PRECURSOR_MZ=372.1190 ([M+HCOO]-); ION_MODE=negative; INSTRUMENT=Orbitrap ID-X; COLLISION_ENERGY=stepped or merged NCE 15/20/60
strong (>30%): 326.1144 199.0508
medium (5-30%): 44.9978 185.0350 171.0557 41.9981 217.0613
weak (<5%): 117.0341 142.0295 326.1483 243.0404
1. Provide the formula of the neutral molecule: C17H17N3O4
2. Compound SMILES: O=C(Cn1cnc2c(oc3ccccc32)c1=O)NC1CCOCC1
